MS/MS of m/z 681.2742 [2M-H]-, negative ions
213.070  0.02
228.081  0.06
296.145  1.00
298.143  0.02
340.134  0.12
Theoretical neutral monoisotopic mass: 341.1409
Provide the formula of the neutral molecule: C15H23N3O4S
Exercise: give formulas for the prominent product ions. 340.134 C15H22N3O4S-; 228.081 C9H14N3O2S-
double_bond_equivalents: 6
Annotated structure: Cn1cc(S(=O)(=O)N2CCCC(C(=O)O)C2)c(C2CCCC2)n1
Instrument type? Bruker timsTOF Pro 2
CE: 60 eV
Collision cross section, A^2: 255.1
